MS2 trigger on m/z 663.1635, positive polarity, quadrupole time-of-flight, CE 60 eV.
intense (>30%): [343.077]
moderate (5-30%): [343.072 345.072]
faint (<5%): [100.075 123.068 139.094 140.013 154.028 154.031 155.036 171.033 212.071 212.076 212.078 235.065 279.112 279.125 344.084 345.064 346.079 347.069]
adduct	[2M+Na]+
formula	C12H20N2O4S2
smiles	S(=O)(=O)(c1ccc(CSCC(=O)NCCC)o1)N(C)C
